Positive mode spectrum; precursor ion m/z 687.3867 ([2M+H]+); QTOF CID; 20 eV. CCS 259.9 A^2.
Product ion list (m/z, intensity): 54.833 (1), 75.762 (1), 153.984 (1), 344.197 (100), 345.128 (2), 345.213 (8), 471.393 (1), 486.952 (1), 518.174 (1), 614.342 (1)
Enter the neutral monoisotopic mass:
343.1896
Molecular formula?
C19H25N3O3
Calculated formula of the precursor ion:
C38H51N6O6+
Q: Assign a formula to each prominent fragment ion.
344.197 C19H26N3O3+
